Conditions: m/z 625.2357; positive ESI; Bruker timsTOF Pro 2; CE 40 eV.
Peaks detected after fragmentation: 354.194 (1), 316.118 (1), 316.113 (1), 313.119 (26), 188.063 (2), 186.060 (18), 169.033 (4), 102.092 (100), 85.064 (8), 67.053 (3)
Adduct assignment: [2M+H]+. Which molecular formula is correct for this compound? C14H20N2O4S. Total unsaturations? 6. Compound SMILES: c1(CNC(=O)NCC2CCCO2)ccc(S(C)(=O)=O)cc1.
